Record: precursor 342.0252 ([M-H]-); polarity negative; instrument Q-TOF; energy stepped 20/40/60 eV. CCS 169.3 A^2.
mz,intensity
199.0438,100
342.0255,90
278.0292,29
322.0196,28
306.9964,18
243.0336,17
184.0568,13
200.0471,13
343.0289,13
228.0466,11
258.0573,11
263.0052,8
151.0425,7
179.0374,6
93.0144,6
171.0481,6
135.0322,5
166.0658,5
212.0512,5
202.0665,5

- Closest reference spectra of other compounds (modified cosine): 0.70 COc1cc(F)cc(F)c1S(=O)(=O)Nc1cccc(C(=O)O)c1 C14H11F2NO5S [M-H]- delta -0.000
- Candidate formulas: C14H11F2NO5S (-0.4 ppm), C9H10Cl2F3N7 (-0.6 ppm), C14H15Cl2N3OS (+3.5 ppm), C12H14ClF3NO3P (-7.9 ppm); 109 CHNOPSFCl formulas within 10 ppm
- Best-fit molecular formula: C14H11F2NO5S
- Fragment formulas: 322.0196 C14H9FNO5S-, 306.9964 C13H6FNO5S-, 278.0292 C13H9FNO3S-
- Losses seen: FH (hydrogen fluoride) to 322.0196
- Compound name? 4-(2,4-difluoro-6-methoxybenzenesulfonamido)benzoic acid
- Elucidated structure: Fc1cc(F)cc(OC)c1S(=O)(=O)Nc1ccc(C(=O)O)cc1
